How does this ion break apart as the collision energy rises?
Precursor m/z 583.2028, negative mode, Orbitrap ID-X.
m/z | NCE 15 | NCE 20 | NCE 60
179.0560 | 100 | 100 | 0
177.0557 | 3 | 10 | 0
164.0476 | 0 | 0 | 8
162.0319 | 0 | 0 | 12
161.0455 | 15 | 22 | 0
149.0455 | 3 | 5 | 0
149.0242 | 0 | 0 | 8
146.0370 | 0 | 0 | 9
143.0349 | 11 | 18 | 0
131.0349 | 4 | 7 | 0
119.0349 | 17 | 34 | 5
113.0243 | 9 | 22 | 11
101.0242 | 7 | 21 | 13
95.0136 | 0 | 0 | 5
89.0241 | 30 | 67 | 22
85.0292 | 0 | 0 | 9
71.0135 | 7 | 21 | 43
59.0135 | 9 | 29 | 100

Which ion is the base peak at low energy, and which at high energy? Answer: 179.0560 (C6H11O6-) and 59.0135 (C2H3O2-), respectively.
Q: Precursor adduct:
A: [M+HCOO]-
Q: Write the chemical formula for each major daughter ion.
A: 179.0560 C6H11O6-; 162.0319 C9H6O3-; 161.0455 C6H9O5-; 143.0349 C6H7O4-; 119.0349 C4H7O4-; 113.0243 C5H5O3-; 101.0242 C4H5O3-; 89.0241 C3H5O3-
Q: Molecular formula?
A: C26H34O12
Q: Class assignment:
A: Organooxygen compounds / Carbohydrates and carbohydrate conjugates
Q: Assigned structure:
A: O1C(CO)C(O)C(O)C(O)C1OC(c1ccc(OC)c(O)c1)C(CO)Oc1ccc(C=CCO)cc1OC
